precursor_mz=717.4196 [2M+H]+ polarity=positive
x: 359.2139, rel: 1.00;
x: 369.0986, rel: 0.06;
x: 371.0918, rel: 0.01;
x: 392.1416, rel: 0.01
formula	C21H27FN2O2
instrument	Bruker timsTOF Pro 2
collision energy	20 eV
ccs	264.1
